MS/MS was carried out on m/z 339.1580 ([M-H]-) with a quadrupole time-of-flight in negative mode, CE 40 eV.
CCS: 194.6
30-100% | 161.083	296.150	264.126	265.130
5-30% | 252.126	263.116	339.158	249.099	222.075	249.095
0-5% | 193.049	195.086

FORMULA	C17H20N6O2
SMILES	COC(=O)NCc1ccc(Nc2cc(C(C)C)nc3ncnn23)cc1
